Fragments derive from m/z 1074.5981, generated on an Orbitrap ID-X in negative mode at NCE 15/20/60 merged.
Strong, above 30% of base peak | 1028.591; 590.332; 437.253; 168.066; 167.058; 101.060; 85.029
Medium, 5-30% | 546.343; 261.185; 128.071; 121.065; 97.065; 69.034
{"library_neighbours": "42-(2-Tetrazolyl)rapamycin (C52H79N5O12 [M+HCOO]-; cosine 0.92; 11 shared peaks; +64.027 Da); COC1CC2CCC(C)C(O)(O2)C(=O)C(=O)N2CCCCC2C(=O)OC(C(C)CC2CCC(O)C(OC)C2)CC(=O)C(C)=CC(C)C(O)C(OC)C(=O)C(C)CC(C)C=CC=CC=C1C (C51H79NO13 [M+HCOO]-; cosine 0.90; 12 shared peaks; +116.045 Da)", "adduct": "[M+HCOO]-", "formula": "C56H87NO16", "fragments": "1028.591 C56H86NO16-; 101.060 C5H9O2-; 85.029 C4H5O2-; 69.034 C4H5O-", "class": "Macrolide lactams", "smiles": "OCC(C)(CO)C(=O)OC1CCC(CC(C)C2CC(=O)C(C)C=C(C)C(O)C(OC)C(=O)C(C)CC(C)C=CC=CC=C(C)C(OC)CC3CCC(C)C(O)(O3)C(=O)C(=O)N3CCCCC3C(=O)O2)CC1OC", "name": "Temsirolimus"}
